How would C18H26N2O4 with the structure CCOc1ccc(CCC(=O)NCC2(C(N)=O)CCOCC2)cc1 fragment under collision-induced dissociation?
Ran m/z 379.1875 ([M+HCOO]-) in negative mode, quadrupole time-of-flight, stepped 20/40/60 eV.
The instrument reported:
98.061:2[C5H8NO-] 108.046:3[C6H6NO-] 110.061:15[C6H8NO-] 126.056:3[C6H8NO2-] 128.072:26[C6H10NO2-] 315.172:12[C18H23N2O3-] 333.184:100[C18H25N2O4-]
CCS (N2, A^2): 192.7
